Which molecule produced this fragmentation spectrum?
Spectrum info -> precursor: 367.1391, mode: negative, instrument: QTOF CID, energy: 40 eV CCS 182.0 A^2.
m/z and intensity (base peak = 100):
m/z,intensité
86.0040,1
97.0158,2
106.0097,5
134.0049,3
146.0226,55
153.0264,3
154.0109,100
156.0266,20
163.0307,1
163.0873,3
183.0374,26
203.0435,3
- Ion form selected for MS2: [M-H]-
- What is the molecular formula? C17H19F3N4O2
- Write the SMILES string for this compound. Cc1nn(C)c(C)c1CCC(=O)NCC(=O)Nc1ccc(F)c(F)c1F
